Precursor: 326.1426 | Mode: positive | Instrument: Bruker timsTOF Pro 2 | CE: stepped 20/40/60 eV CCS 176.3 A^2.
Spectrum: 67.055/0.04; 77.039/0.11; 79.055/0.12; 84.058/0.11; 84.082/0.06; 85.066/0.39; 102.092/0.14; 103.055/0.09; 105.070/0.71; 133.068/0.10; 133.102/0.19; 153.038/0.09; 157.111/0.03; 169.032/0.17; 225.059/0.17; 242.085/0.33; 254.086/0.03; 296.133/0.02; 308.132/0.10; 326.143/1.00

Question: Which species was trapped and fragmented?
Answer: [M+H]+
Question: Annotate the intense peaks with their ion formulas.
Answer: 242.085 C11H16NO3S+; 105.070 C8H9+; 85.066 C5H9O+
Question: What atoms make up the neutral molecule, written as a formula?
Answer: C16H23NO4S
Question: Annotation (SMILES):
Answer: Cc1ccc(S(=O)(=O)C(C)C(=O)NCC2CCCO2)cc1C
